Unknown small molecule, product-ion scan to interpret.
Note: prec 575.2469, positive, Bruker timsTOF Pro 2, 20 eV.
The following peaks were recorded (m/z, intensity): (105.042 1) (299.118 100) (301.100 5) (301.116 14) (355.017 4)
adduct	[2M+Na]+
precursor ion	C30H40N4NaO2S2+
formula	C15H20N2OS
groups	amide, thiazole
smiles	O=C(CC1C=CCC1)NC1(c2nccs2)CCCC1
